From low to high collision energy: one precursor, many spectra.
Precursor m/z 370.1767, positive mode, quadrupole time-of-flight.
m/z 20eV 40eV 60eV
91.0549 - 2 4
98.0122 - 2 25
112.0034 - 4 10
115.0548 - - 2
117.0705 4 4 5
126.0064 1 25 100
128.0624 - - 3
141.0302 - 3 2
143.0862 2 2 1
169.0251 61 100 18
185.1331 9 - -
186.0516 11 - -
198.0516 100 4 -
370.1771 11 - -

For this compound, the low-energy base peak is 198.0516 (C7H8N3O4+) and the high-energy base peak is 126.0064 (C4H2N2O3+).
Which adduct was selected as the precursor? [M+H]+
Fragment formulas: 198.0516 C7H8N3O4+; 186.0516 C6H8N3O4+; 169.0251 C6H5N2O4+; 126.0064 C4H2N2O3+; 98.0122 C3H2N2O2+
Write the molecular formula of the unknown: C20H23N3O4
Canonical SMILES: COc1c(C(=O)N2CC3(CCCCC3)C2c2ccccc2)[nH]c(=O)[nH]c1=O
Identified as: 5-methoxy-6-{1-phenyl-2-azaspiro[3.5]nonane-2-carbonyl}-1,2,3,4-tetrahydropyrimidine-2,4-dione
